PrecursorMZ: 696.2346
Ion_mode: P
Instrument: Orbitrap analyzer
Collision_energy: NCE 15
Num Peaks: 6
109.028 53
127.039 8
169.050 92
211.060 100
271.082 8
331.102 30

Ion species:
[M+NH4]+
What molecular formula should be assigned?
C28H38O19
Substructures:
ester
Title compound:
Sucrose octaacetate
Candidate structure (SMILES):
CC(=O)OCC1OC(OC2(COC(C)=O)OC(COC(C)=O)C(OC(C)=O)C2OC(C)=O)C(OC(C)=O)C(OC(C)=O)C1OC(C)=O
